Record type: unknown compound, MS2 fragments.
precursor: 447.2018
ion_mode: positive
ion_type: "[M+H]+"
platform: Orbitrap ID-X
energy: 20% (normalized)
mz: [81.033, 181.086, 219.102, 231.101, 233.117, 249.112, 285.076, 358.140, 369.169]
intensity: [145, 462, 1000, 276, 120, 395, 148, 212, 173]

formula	C24H30O8
name	Yangambin
smiles	COc1cc(C2OCC3C(c4cc(OC)c(OC)c(OC)c4)OCC23)cc(OC)c1OC
